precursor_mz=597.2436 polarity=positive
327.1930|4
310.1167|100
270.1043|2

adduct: [2M+Na]+
neutral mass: 287.1270
formula: C15H17N3O3
precursor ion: C30H34N6NaO6+
fragments: 310.1167 C15H17N3NaO3+
instrument: Bruker timsTOF Pro 2
collision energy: 20 eV
ccs: 238.3
